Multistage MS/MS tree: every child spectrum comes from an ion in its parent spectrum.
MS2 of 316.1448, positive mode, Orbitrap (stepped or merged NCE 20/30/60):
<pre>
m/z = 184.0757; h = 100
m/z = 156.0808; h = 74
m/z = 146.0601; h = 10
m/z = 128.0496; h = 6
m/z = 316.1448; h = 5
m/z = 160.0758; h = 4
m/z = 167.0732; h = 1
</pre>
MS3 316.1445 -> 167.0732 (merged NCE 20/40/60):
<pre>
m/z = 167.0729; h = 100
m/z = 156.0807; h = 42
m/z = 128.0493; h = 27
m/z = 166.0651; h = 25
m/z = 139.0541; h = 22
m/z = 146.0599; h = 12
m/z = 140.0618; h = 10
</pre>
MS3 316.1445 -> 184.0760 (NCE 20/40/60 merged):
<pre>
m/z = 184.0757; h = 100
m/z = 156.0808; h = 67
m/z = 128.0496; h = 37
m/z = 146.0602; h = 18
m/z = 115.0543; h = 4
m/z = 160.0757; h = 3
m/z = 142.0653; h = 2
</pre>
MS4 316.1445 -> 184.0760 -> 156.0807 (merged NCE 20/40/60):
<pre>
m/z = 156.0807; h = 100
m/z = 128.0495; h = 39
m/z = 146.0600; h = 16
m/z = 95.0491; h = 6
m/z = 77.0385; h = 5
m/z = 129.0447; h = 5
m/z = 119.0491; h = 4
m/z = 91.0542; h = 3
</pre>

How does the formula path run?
C20H18N3O+ -(C8H9N2O)-> C12H9N+
C20H18N3O+ -(C8H8N2)-> C12H10NO+ -(CO)-> C11H10N+
adduct: [M+H]+
formula: C20H17N3O
smiles: O=C(CCc1ccc2ccccc2n1)Nc1cccc2cc[nH]c12
